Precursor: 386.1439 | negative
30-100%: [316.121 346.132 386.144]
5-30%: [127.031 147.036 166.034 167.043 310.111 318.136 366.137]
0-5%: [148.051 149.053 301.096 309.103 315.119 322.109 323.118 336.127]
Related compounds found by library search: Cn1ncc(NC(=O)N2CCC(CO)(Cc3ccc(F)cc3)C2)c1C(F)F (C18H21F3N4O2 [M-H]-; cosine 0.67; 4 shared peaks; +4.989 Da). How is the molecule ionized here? [M-H]-. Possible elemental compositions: C15H31Cl2N3O2S (-0.6 ppm), C19H19F2N5O2 (+1.3 ppm), C13H21F4N5O4 (-4.6 ppm), C13H24ClF2N5O4 (+6.9 ppm), C15H30ClNO6S (+7.6 ppm); 92 CHNOPSFCl formulas within 10 ppm. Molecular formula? C19H19F2N5O2. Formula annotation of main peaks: 366.137 C19H17FN5O2-; 346.132 C19H16N5O2-; 167.043 C8H5F2N2-; 147.036 C8H4FN2-; 127.031 C8H3N2-. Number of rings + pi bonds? 12. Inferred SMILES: O=C(NCc1cccc(N2CCOCC2)n1)c1ccc2[nH]c(C(F)F)nc2c1. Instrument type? Bruker timsTOF Pro 2. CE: 40 eV. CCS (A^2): 198.2.
